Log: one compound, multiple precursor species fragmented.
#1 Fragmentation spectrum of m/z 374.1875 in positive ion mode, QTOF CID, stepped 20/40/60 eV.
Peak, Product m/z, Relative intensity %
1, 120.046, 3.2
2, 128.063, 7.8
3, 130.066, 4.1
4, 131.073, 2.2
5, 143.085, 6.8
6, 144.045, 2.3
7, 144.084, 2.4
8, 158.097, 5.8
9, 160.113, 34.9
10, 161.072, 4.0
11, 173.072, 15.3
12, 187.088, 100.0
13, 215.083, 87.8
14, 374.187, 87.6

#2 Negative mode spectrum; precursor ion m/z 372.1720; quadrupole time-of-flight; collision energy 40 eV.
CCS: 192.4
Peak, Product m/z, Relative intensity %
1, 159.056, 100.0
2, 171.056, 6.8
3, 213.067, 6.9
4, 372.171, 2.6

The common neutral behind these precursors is 373.1802 from 374.1875 as [M+H]+; 373.1793 from 372.1720 as [M-H]-.
Question: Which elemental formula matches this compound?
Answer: C23H23N3O2
Question: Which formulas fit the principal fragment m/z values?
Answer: from the [M-H]- precursor, 213.067 C12H9N2O2-; 171.056 C10H7N2O-; 159.056 C9H7N2O-
Question: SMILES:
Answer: C12(CC1)CN(C(=O)CCCc1nc3ccccc3c(=O)[nH]1)Cc1ccccc12
Question: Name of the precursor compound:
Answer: 2-(4-{2',3'-dihydro-1'H-spiro[cyclopropane-1,4'-isoquinolin]-2'-yl}-4-oxobutyl)-3,4-dihydroquinazolin-4-one
